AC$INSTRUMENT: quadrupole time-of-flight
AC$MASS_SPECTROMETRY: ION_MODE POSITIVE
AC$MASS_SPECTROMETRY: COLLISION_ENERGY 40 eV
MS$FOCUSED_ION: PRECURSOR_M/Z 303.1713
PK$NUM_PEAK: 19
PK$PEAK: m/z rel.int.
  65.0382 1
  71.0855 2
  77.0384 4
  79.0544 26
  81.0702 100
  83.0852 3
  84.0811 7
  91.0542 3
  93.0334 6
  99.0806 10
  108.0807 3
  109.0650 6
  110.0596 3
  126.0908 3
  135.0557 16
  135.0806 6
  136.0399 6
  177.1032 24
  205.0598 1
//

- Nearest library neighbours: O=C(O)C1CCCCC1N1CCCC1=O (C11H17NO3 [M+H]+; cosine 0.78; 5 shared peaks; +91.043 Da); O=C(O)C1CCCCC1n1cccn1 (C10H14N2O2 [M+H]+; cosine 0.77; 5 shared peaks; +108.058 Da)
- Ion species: [M+H]+
- Which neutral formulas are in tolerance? C17H22N2O3 (+3.2 ppm), C13H26F3O2P (+5.9 ppm), C12H22F4N2O2 (+7.6 ppm), C12H20F2N6O (-8.7 ppm); 22 CHNOPSFCl formulas within 10 ppm
- Neutral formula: C17H22N2O3
- Informative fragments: 77.0384 = phenyl
- From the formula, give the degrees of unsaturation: 8
- Output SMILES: CCCOc1cccc(-c2noc(C3CCC(C)(C)O3)n2)c1
